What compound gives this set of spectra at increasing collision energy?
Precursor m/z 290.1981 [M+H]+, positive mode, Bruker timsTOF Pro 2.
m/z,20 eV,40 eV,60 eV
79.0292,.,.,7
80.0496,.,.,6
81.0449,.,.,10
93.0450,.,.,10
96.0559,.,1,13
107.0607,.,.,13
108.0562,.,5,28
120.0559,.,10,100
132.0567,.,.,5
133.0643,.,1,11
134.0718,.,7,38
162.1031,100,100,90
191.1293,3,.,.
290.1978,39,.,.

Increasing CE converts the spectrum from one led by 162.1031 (C9H12N3+) to one led by 120.0559 (C6H6N3+).
{"formula": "C15H23N5O", "smiles": "O=C(CNCC1CCCN1c1cccnn1)NCC1CC1"}
